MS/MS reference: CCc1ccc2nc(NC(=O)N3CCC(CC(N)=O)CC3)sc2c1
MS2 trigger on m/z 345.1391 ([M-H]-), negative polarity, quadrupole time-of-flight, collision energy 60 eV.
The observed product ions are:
strong (>30%): 150.038 [C8H8NS-] 177.050 [C9H9N2S-] 141.102 [C7H13N2O-] 161.016 [C8H5N2S-] 176.041 [C9H8N2S-] 134.008 [C7H4NS-]
medium (5-30%): 96.045 [C5H6NO-] 84.045 [C4H6NO-]
